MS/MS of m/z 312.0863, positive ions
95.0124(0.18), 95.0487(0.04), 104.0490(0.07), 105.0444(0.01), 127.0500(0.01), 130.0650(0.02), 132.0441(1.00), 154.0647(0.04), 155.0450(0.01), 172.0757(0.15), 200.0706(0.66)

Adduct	[M+H]+
Candidate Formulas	C9H17N3O7S (+1.0 ppm), C17H13NO5 (-1.1 ppm), C11H14N5O4P (+2.2 ppm), C12H22ClNO2S2 (+3.1 ppm); 31 CHNOPSFCl formulas within 5 ppm
Formula	C17H13NO5
Fragments	200.0706 C12H10NO2+, 172.0757 C11H10NO+, 154.0647 C11H8N+, 132.0441 C8H6NO+, 104.0490 C7H6N+, 95.0124 C5H3O2+
Smiles	O=C(Nc1ccccc1COC(=O)c1ccco1)c1ccco1
Instrument	Orbitrap ID-X
Collision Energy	merged NCE 20/30/60
